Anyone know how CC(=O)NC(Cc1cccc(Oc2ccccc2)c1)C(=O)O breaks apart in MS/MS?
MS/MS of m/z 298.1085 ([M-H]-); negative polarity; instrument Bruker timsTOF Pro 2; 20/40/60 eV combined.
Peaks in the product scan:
**large [above 30% of base peak]** 93.0342 [C6H5O-] 183.0813 [C13H11O-] 298.1082 [C17H16NO4-] 256.0980 [C15H14NO3-] 239.0711 [C15H11O3-]
**medium [5-30%]** 195.0811 [C14H11O-] 119.0494 [C8H7O-]
**small [below 5%]** 254.1178 [C16H16NO2-] 193.0660 [C14H9O-]
